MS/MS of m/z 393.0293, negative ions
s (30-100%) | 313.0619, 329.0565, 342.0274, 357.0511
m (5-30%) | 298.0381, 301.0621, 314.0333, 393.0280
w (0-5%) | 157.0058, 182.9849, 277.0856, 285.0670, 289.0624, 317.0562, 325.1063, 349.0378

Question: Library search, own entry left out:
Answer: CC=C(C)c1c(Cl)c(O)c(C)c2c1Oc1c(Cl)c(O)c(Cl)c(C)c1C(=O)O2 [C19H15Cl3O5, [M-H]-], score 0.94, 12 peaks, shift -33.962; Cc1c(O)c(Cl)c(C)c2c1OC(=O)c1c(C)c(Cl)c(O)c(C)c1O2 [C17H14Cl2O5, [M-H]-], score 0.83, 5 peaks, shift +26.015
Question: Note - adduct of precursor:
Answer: [M-H]-
Question: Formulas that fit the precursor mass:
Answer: C13H17Cl2N4O4P (+0.3 ppm), C12H9F3N4O8 (-1.7 ppm), C19H16Cl2O5 (-2.3 ppm), C12H21Cl2O8P (+3.7 ppm), C15H17Cl2F5S (+4.5 ppm); 121 CHNOPSFCl formulas within 5 ppm
Question: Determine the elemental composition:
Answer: C19H16Cl2O5
Question: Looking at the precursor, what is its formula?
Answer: C19H15Cl2O5-
Question: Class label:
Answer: Depsides and depsidones
Question: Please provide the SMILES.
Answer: CC=C(C)c1c(Cl)c(O)c(C)c2c1Oc1cc(O)c(Cl)c(C)c1C(=O)O2
Question: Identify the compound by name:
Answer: Ustin II
Question: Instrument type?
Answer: Orbitrap ID-X
Question: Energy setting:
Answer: NCE 30%
